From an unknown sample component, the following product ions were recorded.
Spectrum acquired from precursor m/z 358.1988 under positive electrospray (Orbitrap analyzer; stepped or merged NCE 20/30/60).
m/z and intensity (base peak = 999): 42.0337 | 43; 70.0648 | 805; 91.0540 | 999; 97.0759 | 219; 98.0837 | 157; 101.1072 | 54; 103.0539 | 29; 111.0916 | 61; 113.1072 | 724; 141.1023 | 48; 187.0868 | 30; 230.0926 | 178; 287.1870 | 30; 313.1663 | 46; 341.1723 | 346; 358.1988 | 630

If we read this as [M+H]+, the neutral should be 358.1988 - 1.0073 = 357.1915 Da.
Note: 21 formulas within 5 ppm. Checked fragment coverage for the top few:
C17H23N7O2 +0.6 ppm, 100%
C17H31N3OS2 +1.9 ppm, 94%
C14H24FN7O3 -2.6 ppm, 94%
C15H28N5O3P -4.1 ppm, 94%
The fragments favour C17H23N7O2 (+0.6 ppm; RDBE 10).
Working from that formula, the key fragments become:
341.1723 C17H21N6O2+, loss of ammonia (H3N)
141.1023 C7H13N2O+, loss of C10H11N5O
113.1072 C6H13N2+, loss of C11H11N5O2
111.0916 C6H11N2+, loss of C11H13N5O2
101.1072 C5H13N2+, loss of C12H11N5O2
98.0837 C5H10N2+, loss of C12H14N5O2
97.0759 C5H9N2+, loss of C12H15N5O2
91.0540 C7H7+, loss of C10H17N7O2; benzyl/tropylium
70.0648 C4H8N+, loss of C13H16N6O2
Likely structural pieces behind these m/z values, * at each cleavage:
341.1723 *C(=O)c1nnn(Cc2ccccc2)c1NC(=O)CN1CCN(C)CC1
141.1023 *C(=O)CN1CCN(C)CC1
113.1072 *CN1CCN(C)CC1
111.0916 *CN1CCN(C)CC1
Confirmed: CN1CCN(CC(=O)Nc2c(C(N)=O)nnn2Cc2ccccc2)CC1 (C17H23N7O2).
